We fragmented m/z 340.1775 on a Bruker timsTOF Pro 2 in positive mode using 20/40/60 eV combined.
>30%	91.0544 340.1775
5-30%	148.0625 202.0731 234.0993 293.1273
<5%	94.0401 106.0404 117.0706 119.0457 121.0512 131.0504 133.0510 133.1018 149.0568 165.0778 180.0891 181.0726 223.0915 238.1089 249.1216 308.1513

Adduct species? [M+H]+
Formulas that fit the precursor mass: C18H21N5O2 (+2.1 ppm), C10H22F5N5O2 (+2.5 ppm), C14H26FNO7 (+2.6 ppm); 33 CHNOPSFCl formulas within 10 ppm
Formula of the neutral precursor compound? C18H21N5O2
Annotated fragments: 238.1089 C13H12N5+, 234.0993 C10H12N5O2+, 202.0731 C9H8N5O+, 148.0625 C6H6N5+, 91.0544 C7H7+
Which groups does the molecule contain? methoxy; benzene ring; pyrimidine
Structure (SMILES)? c1ccccc1CC(CC)c1nc(-c2cnc(COC)nc2N)no1
